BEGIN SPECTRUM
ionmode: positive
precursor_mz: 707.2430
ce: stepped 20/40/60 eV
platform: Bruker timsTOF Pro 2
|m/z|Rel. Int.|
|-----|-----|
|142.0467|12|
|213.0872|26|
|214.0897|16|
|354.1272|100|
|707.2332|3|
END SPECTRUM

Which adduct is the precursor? [2M+H]+
Q: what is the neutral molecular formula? C16H17F2N3O4
Major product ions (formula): 213.0872 C9H13N2O4+; 142.0467 C7H6F2N+
RDBE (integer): 9
Proposed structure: NC(=O)C1(O)CCN(C(=O)C2CC(=O)N(c3ccc(F)cc3F)C2)C1
Structure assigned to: 1-[1-(2,4-difluorophenyl)-5-oxopyrrolidine-3-carbonyl]-3-hydroxypyrrolidine-3-carboxamide
